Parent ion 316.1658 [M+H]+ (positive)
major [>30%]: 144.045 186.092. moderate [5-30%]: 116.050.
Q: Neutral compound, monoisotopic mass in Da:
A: 315.1583
Q: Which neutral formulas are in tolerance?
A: C17H21N3O3 (+0.7 ppm), C11H23F2N3O5 (-6.5 ppm), C11H26ClN3O5 (+7.7 ppm); 35 CHNOPSFCl formulas within 10 ppm
Q: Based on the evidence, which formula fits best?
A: C17H21N3O3
Q: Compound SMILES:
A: CCCn1cc(C(=O)N2CCOC(C(N)=O)C2)c2ccccc21
Q: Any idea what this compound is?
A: 4-(1-propyl-1H-indole-3-carbonyl)morpholine-2-carboxamide
Q: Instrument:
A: Bruker timsTOF Pro 2
Q: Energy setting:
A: 20/40/60 eV combined
Q: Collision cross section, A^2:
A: 248.5
